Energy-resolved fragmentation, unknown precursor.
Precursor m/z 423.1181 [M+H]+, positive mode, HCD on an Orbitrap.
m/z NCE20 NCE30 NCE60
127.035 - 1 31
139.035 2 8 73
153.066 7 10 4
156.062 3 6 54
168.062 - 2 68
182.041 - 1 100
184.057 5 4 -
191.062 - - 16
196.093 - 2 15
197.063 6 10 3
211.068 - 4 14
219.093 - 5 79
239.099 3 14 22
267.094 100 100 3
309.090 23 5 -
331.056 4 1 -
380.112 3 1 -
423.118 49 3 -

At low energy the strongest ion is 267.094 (C13H13F2N2O2+), but at high energy 182.041 (C9H6F2NO+) outgrows it.
FRAGMENTS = 309.090 C14H17N2O4S+; 267.094 C13H13F2N2O2+; 239.099 C12H13F2N2O+; 219.093 C12H12FN2O+; 211.068 C10H9F2N2O+; 197.063 C10H13O2S+; 196.093 C11H12F2N+; 191.062 C10H8FN2O+
FORMULA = C20H20F2N2O4S
SMILES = Cc1ccc(S(=O)(=O)CCCN2C(=O)NC(C)(c3ccc(F)cc3F)C2=O)cc1
